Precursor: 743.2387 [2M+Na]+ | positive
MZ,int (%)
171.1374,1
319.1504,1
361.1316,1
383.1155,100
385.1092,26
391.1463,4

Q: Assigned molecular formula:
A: C19H21ClN2O3
Q: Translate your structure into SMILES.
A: CCN(CC)C(=O)c1ccc(NC(=O)c2ccccc2OC)cc1Cl
Q: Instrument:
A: Bruker timsTOF Pro 2
Q: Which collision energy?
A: 40 eV
Q: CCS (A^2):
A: 267.3
